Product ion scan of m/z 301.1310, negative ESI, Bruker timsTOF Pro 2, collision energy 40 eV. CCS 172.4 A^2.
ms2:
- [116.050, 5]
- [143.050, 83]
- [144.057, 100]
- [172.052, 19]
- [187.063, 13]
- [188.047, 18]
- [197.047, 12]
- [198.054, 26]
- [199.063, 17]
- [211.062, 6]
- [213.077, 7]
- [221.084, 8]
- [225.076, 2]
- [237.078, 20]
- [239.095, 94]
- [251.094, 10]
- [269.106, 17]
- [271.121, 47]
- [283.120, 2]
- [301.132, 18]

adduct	[M-H]-
formula	C15H18N4O3
fragments	271.121 C14H15N4O2-, 239.095 C13H11N4O-, 237.078 C13H9N4O-, 172.052 C9H6N3O-, 144.057 C8H6N3-
smiles	c1n[nH]c(-c2cccc(C(=O)N3CC(OC)CC3CO)c2)n1
